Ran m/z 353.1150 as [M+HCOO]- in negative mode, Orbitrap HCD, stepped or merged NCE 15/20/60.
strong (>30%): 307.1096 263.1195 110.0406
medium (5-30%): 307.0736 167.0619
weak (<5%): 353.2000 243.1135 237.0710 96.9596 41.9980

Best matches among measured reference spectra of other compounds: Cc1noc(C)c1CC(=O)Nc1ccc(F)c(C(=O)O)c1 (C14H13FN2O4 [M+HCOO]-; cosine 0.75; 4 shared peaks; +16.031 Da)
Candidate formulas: C15H17FN2O4 (-1.4 ppm), C16H18F2N2S (+3.0 ppm), C8H17FN8O2S (-3.6 ppm); 23 CHNOPSFCl formulas within 5 ppm
Proposed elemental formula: C15H17FN2O4
Which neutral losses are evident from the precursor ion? CH2O2 (formic acid from the adduct) to 307.1096
Are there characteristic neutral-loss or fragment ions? 41.9980 = cyanate
Structure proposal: c1c(NC(=O)CN2CCCCCC2=O)ccc(F)c1C(=O)O
